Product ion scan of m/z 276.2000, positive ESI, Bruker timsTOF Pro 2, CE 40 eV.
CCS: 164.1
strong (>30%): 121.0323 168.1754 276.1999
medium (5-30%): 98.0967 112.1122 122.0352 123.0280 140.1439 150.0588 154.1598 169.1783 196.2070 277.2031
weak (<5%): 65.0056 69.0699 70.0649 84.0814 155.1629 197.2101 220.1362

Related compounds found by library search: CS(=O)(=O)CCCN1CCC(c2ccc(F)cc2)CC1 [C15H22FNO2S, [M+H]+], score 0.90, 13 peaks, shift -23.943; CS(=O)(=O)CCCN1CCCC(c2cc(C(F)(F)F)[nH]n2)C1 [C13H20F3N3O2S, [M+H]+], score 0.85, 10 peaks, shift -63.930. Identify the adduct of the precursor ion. [M+H]+. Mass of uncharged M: 275.1919. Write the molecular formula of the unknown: C14H29NO2S. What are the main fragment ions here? 196.2070 C13H26N+; 168.1754 C11H22N+; 154.1598 C10H20N+; 121.0323 C4H9O2S+; 98.0967 C6H12N+. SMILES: CC(C)(C)C1CCCN(CCCS(C)(=O)=O)CC1.
